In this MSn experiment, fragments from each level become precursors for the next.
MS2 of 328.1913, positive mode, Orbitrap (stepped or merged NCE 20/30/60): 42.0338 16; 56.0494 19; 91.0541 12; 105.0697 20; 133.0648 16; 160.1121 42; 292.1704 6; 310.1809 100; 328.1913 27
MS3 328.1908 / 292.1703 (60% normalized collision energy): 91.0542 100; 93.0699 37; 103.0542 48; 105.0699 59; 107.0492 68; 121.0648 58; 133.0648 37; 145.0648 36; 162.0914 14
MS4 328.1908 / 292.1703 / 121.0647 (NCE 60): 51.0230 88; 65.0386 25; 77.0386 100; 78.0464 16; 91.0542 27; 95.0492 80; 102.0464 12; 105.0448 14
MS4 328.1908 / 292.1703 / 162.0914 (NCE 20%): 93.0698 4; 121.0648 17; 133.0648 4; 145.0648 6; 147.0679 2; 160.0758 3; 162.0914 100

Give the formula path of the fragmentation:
C20H26NO3+, minus H4O2 gives C20H22NO+, minus C12H13N gives C8H9O+
C20H26NO3+, minus H4O2 gives C20H22NO+, minus C10H10 gives C10H12NO+
- Which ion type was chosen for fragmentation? [M+H]+
- What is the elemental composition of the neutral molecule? C20H25NO3
- Which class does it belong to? Piperidines / Phenylpiperidines
- Structure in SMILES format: CC(C(O)c1ccc(O)cc1)N1CCC(O)(c2ccccc2)CC1
- Name: Traxoprodil
